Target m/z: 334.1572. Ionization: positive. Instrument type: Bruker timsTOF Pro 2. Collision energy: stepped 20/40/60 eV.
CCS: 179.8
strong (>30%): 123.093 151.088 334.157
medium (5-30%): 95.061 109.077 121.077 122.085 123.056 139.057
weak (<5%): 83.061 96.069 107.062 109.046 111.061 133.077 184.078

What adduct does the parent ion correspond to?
[M+H]+
Proposed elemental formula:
C17H20FN3O3
Write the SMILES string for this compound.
Cc1ccc(F)c(OCC(=O)NC2(c3nc(C)c[nH]3)CCOC2)c1
